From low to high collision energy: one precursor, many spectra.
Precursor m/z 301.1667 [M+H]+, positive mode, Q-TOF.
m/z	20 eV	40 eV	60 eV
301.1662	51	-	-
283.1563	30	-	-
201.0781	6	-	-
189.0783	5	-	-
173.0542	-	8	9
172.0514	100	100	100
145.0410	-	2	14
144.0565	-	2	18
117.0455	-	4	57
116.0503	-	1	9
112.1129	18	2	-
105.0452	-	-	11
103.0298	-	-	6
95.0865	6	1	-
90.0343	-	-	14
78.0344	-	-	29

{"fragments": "283.1563 C16H19N4O+; 172.0514 C9H6N3O+; 144.0565 C8H6N3+; 112.1129 C7H14N+; 90.0343 C6H4N+; 78.0344 C5H4N+", "formula": "C16H20N4O2", "smiles": "CCC1(CO)CCCN1C(=O)c1cnn(-c2cccnc2)c1"}
